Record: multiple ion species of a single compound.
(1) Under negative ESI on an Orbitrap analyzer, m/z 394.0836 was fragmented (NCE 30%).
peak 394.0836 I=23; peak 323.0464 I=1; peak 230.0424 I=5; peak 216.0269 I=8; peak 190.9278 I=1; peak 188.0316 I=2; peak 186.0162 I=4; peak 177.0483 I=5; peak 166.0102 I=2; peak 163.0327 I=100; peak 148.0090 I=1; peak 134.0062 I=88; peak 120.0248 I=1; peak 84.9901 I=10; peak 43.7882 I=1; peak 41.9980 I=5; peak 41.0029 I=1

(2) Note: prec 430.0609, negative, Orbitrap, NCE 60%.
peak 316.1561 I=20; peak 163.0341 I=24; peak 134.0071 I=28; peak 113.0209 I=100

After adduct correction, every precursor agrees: 395.0909 from 394.0836 as [M-H]-; 395.0915 from 430.0609 as [M+Cl]-.
- Predicted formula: C18H16F3N3O2S
- Formula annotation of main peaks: from the [M-H]- precursor, 84.9901 CF3O-; 41.9980 CNO-
- What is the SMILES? CN(CC(=O)NCc1ccc(OC(F)(F)F)cc1)c1nc2ccccc2s1
